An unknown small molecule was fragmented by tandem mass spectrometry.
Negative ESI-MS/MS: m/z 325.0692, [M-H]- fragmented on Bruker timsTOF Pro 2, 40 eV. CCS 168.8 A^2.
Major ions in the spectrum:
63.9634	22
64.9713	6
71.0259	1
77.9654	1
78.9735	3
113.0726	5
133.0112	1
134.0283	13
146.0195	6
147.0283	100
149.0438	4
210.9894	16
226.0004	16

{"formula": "C14H18N2O3S2", "smiles": "s1c(C)c(S(=O)(=O)NC(C(N)=O)C(C)C)c2ccccc12"}
